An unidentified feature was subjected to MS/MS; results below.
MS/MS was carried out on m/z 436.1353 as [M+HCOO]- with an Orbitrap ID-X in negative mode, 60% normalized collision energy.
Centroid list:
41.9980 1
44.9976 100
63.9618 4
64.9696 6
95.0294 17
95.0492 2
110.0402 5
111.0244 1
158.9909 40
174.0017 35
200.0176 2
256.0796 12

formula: C19H22FN3O3S
groups: amide, sulfonamide, benzene ring, pyridine, piperidine, aryl fluoride
smiles: O=C(CC1CCCCN1S(=O)(=O)c1ccc(F)cc1)NCc1cccnc1
